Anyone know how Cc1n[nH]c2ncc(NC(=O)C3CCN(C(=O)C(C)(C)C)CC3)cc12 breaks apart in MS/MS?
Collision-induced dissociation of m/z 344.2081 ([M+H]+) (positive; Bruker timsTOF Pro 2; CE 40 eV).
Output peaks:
minor (<5%):
94.0660 [C6H8N+] / 110.0709 / 151.0973 / 215.1304 [C12H15N4+]
moderate (5-30%):
82.0651 [C5H8N+] / 84.0810 [C5H10N+] / 97.0532 / 199.0987 [C11H11N4+] / 243.1241 [C13H15N4O+]
major (>30%):
112.0768 [C6H10NO+] / 149.0823 [C7H9N4+] / 260.1509 [C13H18N5O+]
